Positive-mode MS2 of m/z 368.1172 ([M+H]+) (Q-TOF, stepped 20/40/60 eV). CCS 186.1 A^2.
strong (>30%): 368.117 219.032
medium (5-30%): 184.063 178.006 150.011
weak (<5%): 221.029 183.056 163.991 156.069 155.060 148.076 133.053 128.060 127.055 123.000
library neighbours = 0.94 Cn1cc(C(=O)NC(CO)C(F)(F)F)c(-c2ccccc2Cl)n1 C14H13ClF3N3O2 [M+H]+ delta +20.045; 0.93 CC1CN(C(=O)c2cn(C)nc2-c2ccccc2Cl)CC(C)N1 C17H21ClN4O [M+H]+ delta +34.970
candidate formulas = C10H25Cl2FN5O2P (-2.1 ppm), C20H18ClN3O2 (+3.2 ppm), C9H20ClF2N5O6 (+7.9 ppm); 108 CHNOPSFCl formulas within 10 ppm
formula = C20H18ClN3O2
precursor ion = C20H19ClN3O2+
fragments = 219.032 C11H8ClN2O+; 148.076 C9H10NO+
groups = amide, methoxy, benzene ring, pyrazole, aryl chloride
smiles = COc1ccc2c(c1)CCN2C(=O)c1cn(C)nc1-c1ccccc1Cl
